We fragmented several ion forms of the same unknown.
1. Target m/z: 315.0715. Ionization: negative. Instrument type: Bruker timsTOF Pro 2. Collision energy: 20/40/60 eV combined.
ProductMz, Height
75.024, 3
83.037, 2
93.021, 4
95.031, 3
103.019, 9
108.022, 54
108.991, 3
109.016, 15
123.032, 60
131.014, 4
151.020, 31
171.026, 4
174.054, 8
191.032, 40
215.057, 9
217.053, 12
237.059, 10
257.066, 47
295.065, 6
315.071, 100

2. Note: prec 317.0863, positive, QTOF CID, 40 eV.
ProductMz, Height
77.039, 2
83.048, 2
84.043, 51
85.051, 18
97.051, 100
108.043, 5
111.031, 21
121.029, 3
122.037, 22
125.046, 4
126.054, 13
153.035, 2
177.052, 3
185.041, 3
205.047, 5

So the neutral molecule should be 316.0788 from 315.0715 as [M-H]-, 316.0790 from 317.0863 as [M+H]+.
What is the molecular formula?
C12H11F3N4O3
Which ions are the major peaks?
from the [M+H]+ precursor, 205.047 C9H8F3O2+; 125.046 C4H5N4O+; 111.031 C3H3N4O+; 97.051 C3H5N4+; 85.051 C2H5N4+
Top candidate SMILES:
O=C(COc1ccccc1OCC(F)(F)F)Nc1nnc[nH]1
Molecule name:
N-(4H-1,2,4-triazol-3-yl)-2-[2-(2,2,2-trifluoroethoxy)phenoxy]acetamide
